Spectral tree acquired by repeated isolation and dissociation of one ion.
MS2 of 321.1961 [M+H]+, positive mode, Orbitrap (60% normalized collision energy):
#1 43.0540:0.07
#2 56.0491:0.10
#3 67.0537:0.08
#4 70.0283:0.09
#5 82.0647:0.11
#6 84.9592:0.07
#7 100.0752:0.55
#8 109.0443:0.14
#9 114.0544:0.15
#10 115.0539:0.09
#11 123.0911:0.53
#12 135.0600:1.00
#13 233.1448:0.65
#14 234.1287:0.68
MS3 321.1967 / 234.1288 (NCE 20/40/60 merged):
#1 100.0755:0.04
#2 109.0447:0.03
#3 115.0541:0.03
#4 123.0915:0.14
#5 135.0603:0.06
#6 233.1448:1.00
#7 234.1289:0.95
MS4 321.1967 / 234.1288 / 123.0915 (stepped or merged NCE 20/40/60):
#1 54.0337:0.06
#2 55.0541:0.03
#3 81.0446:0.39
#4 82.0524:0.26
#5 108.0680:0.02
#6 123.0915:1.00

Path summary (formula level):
C18H26FN2O2+, minus C4H9NO gives C14H17FNO+
{"formula": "C18H25FN2O2", "smiles": "CC(C)C(=O)NCC(Cc1cccc(F)c1)N1CCCCC1=O"}
